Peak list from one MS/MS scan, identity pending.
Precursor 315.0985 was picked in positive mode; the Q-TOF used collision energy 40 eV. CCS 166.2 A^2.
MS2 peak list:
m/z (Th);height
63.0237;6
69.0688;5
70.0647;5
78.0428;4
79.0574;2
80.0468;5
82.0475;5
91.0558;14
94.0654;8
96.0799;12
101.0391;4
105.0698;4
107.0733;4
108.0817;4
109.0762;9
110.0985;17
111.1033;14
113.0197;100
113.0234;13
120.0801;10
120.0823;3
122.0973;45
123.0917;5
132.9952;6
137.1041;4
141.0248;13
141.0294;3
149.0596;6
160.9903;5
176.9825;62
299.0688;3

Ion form [M+H]+; neutral M computed as 315.0985 - 1.0073 = 314.0912.
Accurate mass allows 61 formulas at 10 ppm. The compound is C14H16F2N2O2S (+3.7 ppm, 7 rings plus double bonds).
Product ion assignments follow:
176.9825 C6H3F2O2S+, loss of C8H14N2
120.0801 C8H10N+, loss of C6H7F2NO2S
113.0197 C6H3F2+, loss of C8H14N2O2S
111.1033 C7H13N+, loss of C7H4F2NO2S
110.0985 C7H12N+, loss of C7H5F2NO2S
109.0762 C6H9N2+, loss of C8H8F2O2S
96.0799 C6H10N+, loss of C8H7F2NO2S
94.0654 C6H8N+, loss of C8H9F2NO2S
69.0688 C5H9+, loss of C9H8F2N2O2S
Proposed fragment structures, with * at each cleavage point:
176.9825 *S(=O)(=O)c1cccc(F)c1F
113.0197 *c1cccc(F)c1F
111.1033 *CCN(*)C(C)C1CC1
110.0985 *CCN(*)C(C)C1CC1
Structure: CC(C1CC1)N(CCC#N)S(=O)(=O)c1cccc(F)c1F (C14H16F2N2O2S).
